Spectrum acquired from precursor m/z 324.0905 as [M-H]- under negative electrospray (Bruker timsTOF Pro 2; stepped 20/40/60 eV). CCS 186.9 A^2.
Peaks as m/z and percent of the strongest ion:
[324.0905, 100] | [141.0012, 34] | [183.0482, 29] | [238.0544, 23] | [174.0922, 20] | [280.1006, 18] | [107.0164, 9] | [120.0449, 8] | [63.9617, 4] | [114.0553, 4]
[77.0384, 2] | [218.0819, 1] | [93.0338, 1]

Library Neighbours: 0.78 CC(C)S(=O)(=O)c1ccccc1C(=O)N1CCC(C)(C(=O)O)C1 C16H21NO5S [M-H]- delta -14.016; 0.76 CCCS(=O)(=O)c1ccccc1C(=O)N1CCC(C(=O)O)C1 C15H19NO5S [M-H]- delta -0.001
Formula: C15H19NO5S
Fragments: 280.1006 C14H18NO3S-, 238.0544 C11H12NO3S-, 183.0482 C9H11O2S-, 174.0922 C11H12NO-, 141.0012 C6H5O2S-
Smiles: CC(C)S(=O)(=O)c1ccccc1C(=O)N1CCC(C(=O)O)C1
